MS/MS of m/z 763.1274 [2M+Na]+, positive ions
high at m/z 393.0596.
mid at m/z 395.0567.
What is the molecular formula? C17H14ClF3N2O2. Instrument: Bruker timsTOF Pro 2. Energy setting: 20/40/60 eV combined. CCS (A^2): 265.4.
